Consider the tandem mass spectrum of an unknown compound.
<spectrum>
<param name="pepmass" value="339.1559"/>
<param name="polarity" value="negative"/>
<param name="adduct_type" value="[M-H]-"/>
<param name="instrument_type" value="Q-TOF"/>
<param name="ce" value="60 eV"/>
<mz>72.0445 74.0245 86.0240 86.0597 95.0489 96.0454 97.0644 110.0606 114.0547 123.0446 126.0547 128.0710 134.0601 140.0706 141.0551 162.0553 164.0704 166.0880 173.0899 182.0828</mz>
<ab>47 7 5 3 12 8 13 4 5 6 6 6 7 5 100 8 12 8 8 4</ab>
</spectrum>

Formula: C16H24N2O6
Smiles: CC(=O)N(CC(=O)O)CC1CN(C(=O)C2CC3CCC2O3)CCO1
